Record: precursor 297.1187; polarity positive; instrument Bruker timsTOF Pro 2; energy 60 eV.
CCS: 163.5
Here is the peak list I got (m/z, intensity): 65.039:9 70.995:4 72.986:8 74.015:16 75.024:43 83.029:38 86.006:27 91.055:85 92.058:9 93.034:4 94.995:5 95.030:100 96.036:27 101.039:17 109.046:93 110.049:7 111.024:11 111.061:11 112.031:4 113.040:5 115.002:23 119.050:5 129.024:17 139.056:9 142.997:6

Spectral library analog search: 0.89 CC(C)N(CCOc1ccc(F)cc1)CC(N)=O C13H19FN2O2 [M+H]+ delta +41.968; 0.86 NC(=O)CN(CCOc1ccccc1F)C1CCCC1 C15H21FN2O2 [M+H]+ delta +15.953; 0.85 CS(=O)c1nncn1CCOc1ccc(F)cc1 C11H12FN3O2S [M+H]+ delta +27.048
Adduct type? [M+H]+
Q: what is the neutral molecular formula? C13H17FN4OS
What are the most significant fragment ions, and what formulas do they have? 139.056 C8H8FO+; 119.050 C8H7O+; 113.040 C6H6FO+; 111.061 C7H8F+; 111.024 C6H4FO+; 109.046 C7H6F+; 95.030 C6H4F+; 83.029 C5H4F+
Candidate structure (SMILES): CC(C)Cn1nnnc1SCCOc1ccccc1F
